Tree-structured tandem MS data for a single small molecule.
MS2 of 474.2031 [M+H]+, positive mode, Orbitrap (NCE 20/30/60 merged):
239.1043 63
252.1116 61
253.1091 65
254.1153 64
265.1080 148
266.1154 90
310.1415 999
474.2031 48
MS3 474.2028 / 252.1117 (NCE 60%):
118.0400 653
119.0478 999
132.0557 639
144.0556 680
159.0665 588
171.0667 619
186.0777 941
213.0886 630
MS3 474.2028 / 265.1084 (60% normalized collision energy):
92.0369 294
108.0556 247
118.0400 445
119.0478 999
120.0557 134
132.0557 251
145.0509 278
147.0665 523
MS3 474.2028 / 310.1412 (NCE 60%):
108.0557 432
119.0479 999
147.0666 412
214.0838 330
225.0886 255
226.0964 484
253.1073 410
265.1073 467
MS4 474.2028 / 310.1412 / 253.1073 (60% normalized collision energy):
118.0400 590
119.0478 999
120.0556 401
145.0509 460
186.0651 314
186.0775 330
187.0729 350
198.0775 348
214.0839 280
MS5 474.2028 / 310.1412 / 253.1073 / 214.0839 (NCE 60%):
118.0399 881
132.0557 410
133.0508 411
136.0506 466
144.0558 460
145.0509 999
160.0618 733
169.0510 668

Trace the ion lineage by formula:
C20H28N9O3S+, minus C5H12N2O2S gives C15H16N7O+, minus CH3N3 gives C14H13N4O+, minus C3H3 gives C11H10N4O+
From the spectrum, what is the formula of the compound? C20H27N9O3S
Elucidated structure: CS(=O)(=O)N1CCN(Cc2cn3cc(-c4cnc(N)nc4)nc(N4CCOCC4)c3n2)CC1
